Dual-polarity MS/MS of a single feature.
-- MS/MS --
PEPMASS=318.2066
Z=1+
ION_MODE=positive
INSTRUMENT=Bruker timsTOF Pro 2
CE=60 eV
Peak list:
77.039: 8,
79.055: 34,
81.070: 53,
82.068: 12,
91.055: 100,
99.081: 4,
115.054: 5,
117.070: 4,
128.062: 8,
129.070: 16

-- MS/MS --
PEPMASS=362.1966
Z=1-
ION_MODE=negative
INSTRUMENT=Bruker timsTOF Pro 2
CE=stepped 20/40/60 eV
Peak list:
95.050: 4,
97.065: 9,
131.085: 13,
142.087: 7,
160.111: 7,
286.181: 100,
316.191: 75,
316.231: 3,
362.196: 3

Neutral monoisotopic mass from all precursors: 317.1993 from 318.2066 as [M+H]+; 317.1984 from 362.1966 as [M+HCOO]-.
Give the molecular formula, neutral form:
C19H27NO3
Which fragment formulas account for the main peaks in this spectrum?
from the [M+H]+ precursor, 129.070 C10H9+; 128.062 C10H8+; 91.055 C7H7+; 81.070 C6H9+; 79.055 C6H7+
Structure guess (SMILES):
O=C(N1CCCC(CO)(c2ccccc2)C1)C1(O)CCCCC1
